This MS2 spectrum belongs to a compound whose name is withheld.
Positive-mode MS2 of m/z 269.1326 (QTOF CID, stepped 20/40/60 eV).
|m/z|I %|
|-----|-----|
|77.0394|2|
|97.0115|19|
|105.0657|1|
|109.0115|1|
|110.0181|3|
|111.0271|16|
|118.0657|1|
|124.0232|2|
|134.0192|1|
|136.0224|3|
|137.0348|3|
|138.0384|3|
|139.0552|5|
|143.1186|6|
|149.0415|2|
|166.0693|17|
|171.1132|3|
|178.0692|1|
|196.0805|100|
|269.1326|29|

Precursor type [M+H]+; M(neutral) = 269.1326 - 1.0073 = 268.1253 Da.
At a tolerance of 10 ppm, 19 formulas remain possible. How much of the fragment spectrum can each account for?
C8H15F3N6O -2.3 ppm, 61%
C13H20N2O2S +2.9 ppm, 97%
C10H18F2N2O4 +6.9 ppm, 80%
With C13H20N2O2S, the peak at m/z 138.0384 becomes C7H8NS+; with C10H18F2N2O4 it stays unassigned.
Highest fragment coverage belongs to C13H20N2O2S, which deviates by +2.9 ppm and has RDBE 5.
Main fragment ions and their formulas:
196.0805 C10H14NOS+, loss of C3H7NO
166.0693 C9H12NS+, loss of C4H9NO2
143.1186 C7H15N2O+, loss of C6H6OS
136.0224 C7H6NS+, loss of C6H15NO2
111.0271 C6H7S+, loss of C7H14N2O2
97.0115 C5H5S+, loss of C8H16N2O2
Fragment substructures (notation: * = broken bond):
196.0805 *CN1CC(C)OC(c2ccsc2)C1
143.1186 *C(C)CN(*)CCC(=O)NC
111.0271 *CC(*)c1ccsc1
97.0115 *C(*)c1ccsc1
Assigned: N-methyl-3-[2-methyl-6-(thiophen-3-yl)morpholin-4-yl]propanamide / C13H20N2O2S / CNC(=O)CCN1CC(C)OC(c2ccsc2)C1
